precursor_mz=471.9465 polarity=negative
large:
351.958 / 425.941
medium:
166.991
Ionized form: [M+HCOO]-
Mass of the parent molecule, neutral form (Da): 426.9488
Neutral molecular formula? C14H10IN3O3S
Which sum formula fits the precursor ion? C15H11IN3O5S-
Functional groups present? amide, thioether, benzene ring, furan
Structure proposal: O=C(CSc1nnc(-c2ccco2)o1)Nc1ccc(I)cc1
Instrument: Orbitrap ID-X
CE: NCE 15%
